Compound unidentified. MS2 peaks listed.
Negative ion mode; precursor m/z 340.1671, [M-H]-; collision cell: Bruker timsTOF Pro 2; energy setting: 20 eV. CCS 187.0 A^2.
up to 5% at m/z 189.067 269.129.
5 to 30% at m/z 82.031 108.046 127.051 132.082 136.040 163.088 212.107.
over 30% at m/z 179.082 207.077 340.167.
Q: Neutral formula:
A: C19H23N3O3
Q: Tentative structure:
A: CCNC(=O)CNC(=O)c1ccoc1CN1c2ccccc2CC1C
